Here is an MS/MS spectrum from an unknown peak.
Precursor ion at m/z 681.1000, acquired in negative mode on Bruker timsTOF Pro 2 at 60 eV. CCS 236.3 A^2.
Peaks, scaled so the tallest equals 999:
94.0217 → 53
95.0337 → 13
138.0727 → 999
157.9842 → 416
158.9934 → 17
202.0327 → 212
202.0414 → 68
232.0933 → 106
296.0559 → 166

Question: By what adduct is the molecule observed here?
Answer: [2M-H]-
Question: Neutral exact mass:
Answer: 341.0533
Question: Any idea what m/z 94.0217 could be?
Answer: C6H3F-
Question: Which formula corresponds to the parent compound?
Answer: C15H13F2NO4S
Question: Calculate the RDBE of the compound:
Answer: 9
Question: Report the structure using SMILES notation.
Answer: CCN(c1cccc(F)c1)S(=O)(=O)c1ccc(F)c(C(=O)O)c1
